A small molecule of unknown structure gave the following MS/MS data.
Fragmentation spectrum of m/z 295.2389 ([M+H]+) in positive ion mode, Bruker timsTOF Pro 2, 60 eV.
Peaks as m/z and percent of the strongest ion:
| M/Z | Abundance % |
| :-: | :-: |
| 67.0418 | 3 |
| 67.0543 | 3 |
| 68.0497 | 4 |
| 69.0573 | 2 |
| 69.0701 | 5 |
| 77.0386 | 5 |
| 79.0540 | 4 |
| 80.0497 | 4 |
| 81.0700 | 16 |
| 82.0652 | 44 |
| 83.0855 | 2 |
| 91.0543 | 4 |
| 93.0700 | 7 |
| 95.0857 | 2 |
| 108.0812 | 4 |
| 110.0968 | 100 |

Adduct [M+H]+ -> M = 295.2389 - 1.0073 = 294.2316 Da
The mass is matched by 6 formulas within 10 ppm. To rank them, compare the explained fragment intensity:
C17H30N2O2 +3.0 ppm, 100%
C10H30N8S +0.7 ppm, 4%
C10H27FN8O +8.3 ppm, 4%
C12H28F2N6 -9.3 ppm, 4%
C12H31ClN6 +6.0 ppm, 0%
Fragment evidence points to C17H30N2O2; deviation +3.0 ppm, 4 rings plus double bonds.
Formulas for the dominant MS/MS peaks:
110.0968 C7H12N+, loss of C10H19NO2
93.0700 C7H9+, loss of C10H22N2O2
91.0543 C7H7+, loss of C10H24N2O2
82.0652 C5H8N+, loss of C12H23NO2
81.0700 C6H9+, loss of C11H22N2O2
77.0386 C6H5+, loss of C11H26N2O2
69.0701 C5H9+, loss of C12H22N2O2
The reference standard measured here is rac-(3aR,6aS)-N-[2-methyl-2-(oxan-4-yl)propyl]-octahydrocyclopenta[b]pyrrole-3a-carboxamide, C17H30N2O2, CC(C)(CNC(=O)C12CCCC1NCC2)C1CCOCC1.
